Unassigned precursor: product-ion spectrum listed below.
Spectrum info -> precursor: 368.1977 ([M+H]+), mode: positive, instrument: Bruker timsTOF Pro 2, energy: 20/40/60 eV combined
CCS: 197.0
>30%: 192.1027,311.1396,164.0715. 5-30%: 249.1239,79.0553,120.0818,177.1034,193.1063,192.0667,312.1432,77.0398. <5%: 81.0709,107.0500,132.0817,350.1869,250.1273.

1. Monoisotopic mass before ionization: 367.1896
2. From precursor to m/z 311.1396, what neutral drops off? C3H7N
3. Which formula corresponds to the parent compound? C21H25N3O3
4. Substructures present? amide; benzene ring
5. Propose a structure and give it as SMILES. O=C(NCC(=O)N1CCc2ccccc21)C1CC=CCC1C(=O)NC1CC1
